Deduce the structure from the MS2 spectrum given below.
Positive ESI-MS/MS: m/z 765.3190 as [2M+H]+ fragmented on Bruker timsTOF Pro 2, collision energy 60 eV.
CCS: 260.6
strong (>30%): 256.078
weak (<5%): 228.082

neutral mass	382.1554
precursor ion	C38H39F2N12O4+
fragments	228.082 C14H11FNO+
formula	C19H19FN6O2
rdbe	13
groups	amide, benzene ring, aryl fluoride
smiles	Cc1ccc(C(=O)NC(C)c2nnnn2C)cc1NC(=O)c1ccccc1F
